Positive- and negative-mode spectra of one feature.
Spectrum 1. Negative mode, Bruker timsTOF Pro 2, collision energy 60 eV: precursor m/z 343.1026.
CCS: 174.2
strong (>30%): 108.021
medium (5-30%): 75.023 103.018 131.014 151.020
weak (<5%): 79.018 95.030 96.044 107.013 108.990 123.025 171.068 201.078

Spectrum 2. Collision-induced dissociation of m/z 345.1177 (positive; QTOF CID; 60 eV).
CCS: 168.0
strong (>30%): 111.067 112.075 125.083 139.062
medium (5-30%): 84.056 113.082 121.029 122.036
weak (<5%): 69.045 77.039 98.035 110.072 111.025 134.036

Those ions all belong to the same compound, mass 344.1099 from 343.1026 as [M-H]-; 344.1104 from 345.1177 as [M+H]+.
{"formula": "C14H15F3N4O3", "fragments": "from the [M+H]+ precursor, 139.062 C5H7N4O+, 125.083 C5H9N4+, 121.029 C7H5O2+, 113.082 C4H9N4+, 84.056 C3H6N3+", "smiles": "O(CC(=O)Nc1nc(C)nn1C)c1ccccc1OCC(F)(F)F"}
